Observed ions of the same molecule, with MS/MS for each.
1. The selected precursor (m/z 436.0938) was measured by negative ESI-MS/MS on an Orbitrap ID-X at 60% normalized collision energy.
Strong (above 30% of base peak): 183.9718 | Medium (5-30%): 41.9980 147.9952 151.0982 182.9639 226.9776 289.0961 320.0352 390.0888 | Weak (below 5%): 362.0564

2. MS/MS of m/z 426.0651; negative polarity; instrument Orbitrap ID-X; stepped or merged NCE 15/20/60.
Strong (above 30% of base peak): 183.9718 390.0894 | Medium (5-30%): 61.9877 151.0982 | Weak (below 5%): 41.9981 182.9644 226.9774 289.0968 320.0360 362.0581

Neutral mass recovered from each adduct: 391.0956 from 436.0938 as [M+HCOO]-; 391.0957 from 426.0651 as [M+Cl]-.
FORMULA	C18H19Cl2N5O
FRAGMENTS	from the [M+Cl]- precursor, 390.0894 C18H18Cl2N5O-, 362.0581 C16H14Cl2N5O-, 226.9774 C9H5Cl2N2O-, 183.9718 C8H4Cl2N-, 151.0982 C7H11N4-
SMILES	CCn1cnnc1C1CCN(C(=O)c2cc3c(Cl)c(Cl)ccc3[nH]2)CC1
